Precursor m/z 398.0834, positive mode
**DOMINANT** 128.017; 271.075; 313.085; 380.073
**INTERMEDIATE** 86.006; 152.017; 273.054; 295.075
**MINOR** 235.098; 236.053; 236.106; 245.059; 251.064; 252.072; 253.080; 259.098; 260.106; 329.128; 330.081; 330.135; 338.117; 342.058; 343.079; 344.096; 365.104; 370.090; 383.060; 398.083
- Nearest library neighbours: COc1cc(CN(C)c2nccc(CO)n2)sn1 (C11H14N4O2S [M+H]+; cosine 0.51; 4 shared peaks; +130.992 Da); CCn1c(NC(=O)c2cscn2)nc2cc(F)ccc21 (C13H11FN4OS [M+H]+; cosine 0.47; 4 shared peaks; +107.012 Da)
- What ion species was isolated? [M+H]+
- State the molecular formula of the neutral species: C19H16ClN5OS
- What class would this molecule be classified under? Amines
- Which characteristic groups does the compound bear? alcohol, aniline nitrogen, benzene ring, thiazole, pyrimidine, aryl chloride, alkyne
- Identify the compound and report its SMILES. c1cnc(C(C)(O)C#Cc2ccc3c(c2)N(c2nc(N)ncc2Cl)CC3)s1
- Instrument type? Orbitrap ID-X
- Which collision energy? 30% (normalized)
